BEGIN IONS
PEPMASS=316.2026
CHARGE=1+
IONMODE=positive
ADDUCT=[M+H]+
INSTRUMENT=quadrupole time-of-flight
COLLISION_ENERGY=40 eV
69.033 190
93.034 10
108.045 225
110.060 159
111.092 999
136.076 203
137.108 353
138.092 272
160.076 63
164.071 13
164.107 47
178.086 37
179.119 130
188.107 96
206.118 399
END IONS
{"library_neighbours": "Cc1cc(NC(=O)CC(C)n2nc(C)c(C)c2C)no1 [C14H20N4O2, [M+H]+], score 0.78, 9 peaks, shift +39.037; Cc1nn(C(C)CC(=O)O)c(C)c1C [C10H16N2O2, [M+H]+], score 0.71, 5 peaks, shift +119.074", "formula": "C18H25N3O2", "fragments": "206.118 C12H16NO2+, 137.108 C8H13N2+, 111.092 C6H11N2+", "smiles": "CCOc1ccc(NC(=O)CC(C)n2nc(C)c(C)c2C)cc1"}
